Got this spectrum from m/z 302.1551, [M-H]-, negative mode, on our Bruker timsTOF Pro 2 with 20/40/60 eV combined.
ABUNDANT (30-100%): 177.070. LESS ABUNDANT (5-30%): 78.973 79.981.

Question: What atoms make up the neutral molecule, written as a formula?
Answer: C13H25N3O3S
Question: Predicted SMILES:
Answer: CC(C)=CCCNC(=O)N1CCC(CS(N)(=O)=O)CC1
Question: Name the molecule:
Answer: N-(4-methylpent-3-en-1-yl)-4-(sulfamoylmethyl)piperidine-1-carboxamide
